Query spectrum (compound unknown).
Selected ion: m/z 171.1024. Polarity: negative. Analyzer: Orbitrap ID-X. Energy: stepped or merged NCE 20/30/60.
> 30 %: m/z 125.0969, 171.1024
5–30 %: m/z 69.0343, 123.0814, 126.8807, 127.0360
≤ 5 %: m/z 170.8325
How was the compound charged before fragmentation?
[M-H]-
Losses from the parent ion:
CH2O2 (formic acid (or H2O + CO)) to 125.0969
Predicted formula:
C9H16O3
Structure, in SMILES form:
CCC1CCC(O)(C(=O)O)CC1
